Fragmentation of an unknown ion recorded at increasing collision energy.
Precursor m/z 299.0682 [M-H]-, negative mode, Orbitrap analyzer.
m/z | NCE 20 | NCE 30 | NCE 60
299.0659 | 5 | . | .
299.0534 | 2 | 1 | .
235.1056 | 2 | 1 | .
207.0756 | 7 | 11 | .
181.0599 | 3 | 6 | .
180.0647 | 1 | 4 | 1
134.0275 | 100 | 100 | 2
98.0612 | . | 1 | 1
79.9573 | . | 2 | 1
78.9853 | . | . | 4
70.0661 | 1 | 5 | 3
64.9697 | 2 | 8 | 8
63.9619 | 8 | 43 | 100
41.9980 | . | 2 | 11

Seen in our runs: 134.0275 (C4H8NO2S-) tops the low-energy scan, 63.9619 (O2S-) tops the high-energy scan.
1. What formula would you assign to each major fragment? 207.0756 C8H10F3N2O-; 134.0275 C4H8NO2S-; 63.9619 O2S-; 41.9980 CNO-
2. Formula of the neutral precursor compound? C10H15F3N2O3S
3. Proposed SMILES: S1(=O)(=O)CCN(C(=O)NCC2(C(F)(F)F)CC2)CC1
